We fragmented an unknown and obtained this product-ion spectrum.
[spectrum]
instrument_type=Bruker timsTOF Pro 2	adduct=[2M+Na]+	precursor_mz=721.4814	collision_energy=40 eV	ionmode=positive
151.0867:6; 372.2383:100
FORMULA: C18H31N5O2
SMILES: CC(C)CCn1ncc(NC(=O)NC2CCCCNC2=O)c1C(C)C
